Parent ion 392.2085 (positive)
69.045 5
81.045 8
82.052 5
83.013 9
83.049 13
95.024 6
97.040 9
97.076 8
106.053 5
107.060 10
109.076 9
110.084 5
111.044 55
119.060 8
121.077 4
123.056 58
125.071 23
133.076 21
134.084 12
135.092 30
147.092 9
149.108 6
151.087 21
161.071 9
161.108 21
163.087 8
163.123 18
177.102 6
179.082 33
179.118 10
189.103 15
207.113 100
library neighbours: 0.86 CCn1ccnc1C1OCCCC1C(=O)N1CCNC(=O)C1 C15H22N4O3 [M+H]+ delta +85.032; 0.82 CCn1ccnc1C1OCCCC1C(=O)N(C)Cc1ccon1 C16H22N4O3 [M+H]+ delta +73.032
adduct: [M+H]+
formula: C22H25N5O2
precursor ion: C22H26N5O2+
smiles: CCn1ccnc1C1OCCCC1C(=O)Nc1cc(C)nc(-c2ccccc2)n1
instrument: Bruker timsTOF Pro 2
collision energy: 60 eV
ccs: 198.6
